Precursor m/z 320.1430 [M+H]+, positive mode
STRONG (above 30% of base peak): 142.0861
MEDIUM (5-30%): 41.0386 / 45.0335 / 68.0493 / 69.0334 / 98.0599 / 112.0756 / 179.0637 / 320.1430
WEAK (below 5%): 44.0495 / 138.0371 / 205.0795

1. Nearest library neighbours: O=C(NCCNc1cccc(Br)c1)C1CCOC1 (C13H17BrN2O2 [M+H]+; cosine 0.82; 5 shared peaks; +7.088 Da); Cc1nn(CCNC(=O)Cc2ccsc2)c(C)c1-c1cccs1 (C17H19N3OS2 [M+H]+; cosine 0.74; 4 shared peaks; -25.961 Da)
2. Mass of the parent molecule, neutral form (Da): 319.1354
3. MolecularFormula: C16H21N3O2S
4. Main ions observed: 179.0637 C9H11N2S+; 142.0861 C7H12NO2+; 112.0756 C6H10NO+; 98.0599 C5H8NO+; 69.0334 C4H5O+; 68.0493 C4H6N+; 45.0335 C2H5O+; 41.0386 C3H5+
5. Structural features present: amide; thiophene; pyrazole
6. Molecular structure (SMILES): C1CC(C(=O)NCCn2nc(C)c(-c3cccs3)c2C)CO1
7. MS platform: Orbitrap ID-X, MSn scans merged into one pseudo-MS2
8. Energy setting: stepped or merged NCE 20/30/40/60
